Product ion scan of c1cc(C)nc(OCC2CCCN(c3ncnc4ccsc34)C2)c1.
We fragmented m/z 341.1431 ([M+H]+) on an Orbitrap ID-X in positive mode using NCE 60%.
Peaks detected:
m/z	44.0494	79.0540	81.0697	135.0011	152.0275	164.0275	178.0432	190.0433	204.0589	232.0903
Relative intensity	4	4	8	3	3	16	100	3	5	21
annotation	C2H6N+	C6H7+	C6H9+	C6H3N2S+	C6H6N3S+	C7H6N3S+	C8H8N3S+	C9H8N3S+	C10H10N3S+	C12H14N3S+
